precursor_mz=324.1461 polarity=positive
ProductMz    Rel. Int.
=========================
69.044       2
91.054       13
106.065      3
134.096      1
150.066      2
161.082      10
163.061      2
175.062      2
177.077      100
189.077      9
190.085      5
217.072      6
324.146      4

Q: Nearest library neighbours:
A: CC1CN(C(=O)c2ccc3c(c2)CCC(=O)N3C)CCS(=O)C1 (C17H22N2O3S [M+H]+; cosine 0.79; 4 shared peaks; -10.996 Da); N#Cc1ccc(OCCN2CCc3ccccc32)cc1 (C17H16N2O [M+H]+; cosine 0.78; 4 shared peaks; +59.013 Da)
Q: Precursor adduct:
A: [M+H]+
Q: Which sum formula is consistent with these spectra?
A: C17H17N5O2
Q: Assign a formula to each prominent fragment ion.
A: 217.072 C10H9N4O2+; 190.085 C9H10N4O+; 189.077 C9H9N4O+; 177.077 C8H9N4O+; 161.082 C8H9N4+; 106.065 C7H8N+; 91.054 C7H7+
Q: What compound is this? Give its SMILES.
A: O=C(Cn1cnc2nc3n(c2c1=O)CCC3)NCc1ccccc1
Q: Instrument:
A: Orbitrap ID-X
Q: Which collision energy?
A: NCE 60
